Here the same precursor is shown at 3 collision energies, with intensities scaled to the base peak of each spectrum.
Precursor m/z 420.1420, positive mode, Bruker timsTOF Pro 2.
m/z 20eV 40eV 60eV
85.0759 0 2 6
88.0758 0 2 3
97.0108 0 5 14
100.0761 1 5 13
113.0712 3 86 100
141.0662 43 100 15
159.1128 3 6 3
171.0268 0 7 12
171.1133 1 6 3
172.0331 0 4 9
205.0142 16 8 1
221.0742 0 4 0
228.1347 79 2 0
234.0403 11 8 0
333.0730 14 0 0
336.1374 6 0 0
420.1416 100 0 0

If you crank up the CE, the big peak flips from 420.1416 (C20H26N3O3S2+) to 113.0712 (C5H9N2O+).
1. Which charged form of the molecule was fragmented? [M+H]+
2. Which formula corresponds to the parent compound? C20H25N3O3S2
3. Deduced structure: CN(CC(=O)N1CCOCC1)C(=O)CN1CCc2sccc2C1c1cccs1
